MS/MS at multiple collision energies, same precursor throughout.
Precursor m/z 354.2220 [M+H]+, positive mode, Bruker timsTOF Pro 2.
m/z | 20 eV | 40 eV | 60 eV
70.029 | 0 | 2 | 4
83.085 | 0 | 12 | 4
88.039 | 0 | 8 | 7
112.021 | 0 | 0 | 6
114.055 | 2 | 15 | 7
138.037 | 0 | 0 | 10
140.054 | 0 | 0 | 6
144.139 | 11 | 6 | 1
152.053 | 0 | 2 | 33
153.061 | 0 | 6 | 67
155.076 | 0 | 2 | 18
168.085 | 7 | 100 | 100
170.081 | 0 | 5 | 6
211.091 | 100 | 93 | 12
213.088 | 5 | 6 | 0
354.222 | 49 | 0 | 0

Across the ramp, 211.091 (C10H15N2OS+) is the base peak at the low end and 168.085 (C9H14NS+) at the high end.
Fragments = 211.091 C10H15N2OS+, 168.085 C9H14NS+, 155.076 C8H13NS+, 153.061 C8H11NS+, 152.053 C8H10NS+, 144.139 C8H18NO+, 138.037 C7H8NS+, 114.055 C5H8NO2+
Formula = C18H31N3O2S
Name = N-[2-(4-tert-butyl-1,3-thiazol-2-yl)ethyl]-3-(2-methylpropyl)morpholine-4-carboxamide
Smiles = CC(C)CC1COCCN1C(=O)NCCc1nc(C(C)(C)C)cs1
